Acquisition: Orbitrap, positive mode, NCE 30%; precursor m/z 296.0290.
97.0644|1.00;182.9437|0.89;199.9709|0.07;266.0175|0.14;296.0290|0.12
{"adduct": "[M+H-H2O]+", "neutral_mass": "313.0314", "formula": "C13H16BrNO3", "smiles": "O=C(NCC1(O)CCOCC1)c1cccc(Br)c1"}
